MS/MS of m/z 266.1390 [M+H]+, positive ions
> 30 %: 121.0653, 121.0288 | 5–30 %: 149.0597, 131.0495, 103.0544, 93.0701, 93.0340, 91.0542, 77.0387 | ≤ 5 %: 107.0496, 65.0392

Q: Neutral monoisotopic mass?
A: 265.1314
Q: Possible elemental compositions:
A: C14H19NO4 (+1.2 ppm), C12H21F2NOS (+2.0 ppm), C11H20FNO5 (-3.1 ppm), C9H20ClN5O2 (+4.4 ppm); 12 CHNOPSFCl formulas within 10 ppm
Q: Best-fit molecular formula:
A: C14H19NO4
Q: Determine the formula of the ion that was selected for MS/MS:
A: C14H20NO4+
Q: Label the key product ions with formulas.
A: 131.0495 C9H7O+, 121.0653 C8H9O+, 121.0288 C7H5O2+
Q: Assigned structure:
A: CCOc1ccccc1C(=O)NC(C(=O)O)C(C)C
Q: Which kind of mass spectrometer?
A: Bruker timsTOF Pro 2
Q: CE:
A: 40 eV
Q: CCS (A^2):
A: 159.1
